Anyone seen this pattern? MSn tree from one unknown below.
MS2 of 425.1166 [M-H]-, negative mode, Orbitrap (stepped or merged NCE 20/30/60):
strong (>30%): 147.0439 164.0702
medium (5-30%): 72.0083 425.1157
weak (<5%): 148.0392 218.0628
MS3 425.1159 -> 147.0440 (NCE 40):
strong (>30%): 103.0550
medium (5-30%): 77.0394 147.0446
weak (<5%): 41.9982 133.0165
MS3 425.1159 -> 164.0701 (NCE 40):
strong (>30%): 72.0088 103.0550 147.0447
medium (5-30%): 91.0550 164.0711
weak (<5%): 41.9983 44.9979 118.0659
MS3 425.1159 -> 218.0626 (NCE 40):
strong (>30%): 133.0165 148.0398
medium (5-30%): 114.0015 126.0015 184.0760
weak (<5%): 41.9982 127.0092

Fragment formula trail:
C22H21N2O5S- -(C13H14N2O3S)-> C9H7O2-
1. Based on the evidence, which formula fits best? C22H22N2O5S
2. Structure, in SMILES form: COc1cccc(-c2nc(CC(=O)NC(Cc3ccccc3)C(=O)O)cs2)c1OC
